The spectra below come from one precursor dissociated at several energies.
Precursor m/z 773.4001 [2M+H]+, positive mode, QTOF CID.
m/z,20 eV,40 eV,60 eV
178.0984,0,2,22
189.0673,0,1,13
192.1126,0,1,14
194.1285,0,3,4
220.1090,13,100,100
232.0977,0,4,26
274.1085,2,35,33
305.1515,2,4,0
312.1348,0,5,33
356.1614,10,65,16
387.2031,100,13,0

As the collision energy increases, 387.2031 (C20H27N4O4+) gives way to 220.1090 (C11H14N3O2+) as the dominant ion.
fragments: 387.2031 C20H27N4O4+, 312.1348 C17H18N3O3+, 232.0977 C13H14NO3+, 220.1090 C11H14N3O2+, 192.1126 C10H14N3O+, 189.0673 C10H9N2O2+, 178.0984 C9H12N3O+
formula: C20H26N4O4
smiles: CCOc1ccc(NC(=O)C2CCC(=O)N(C)C2c2cnn(C)c2)cc1OC
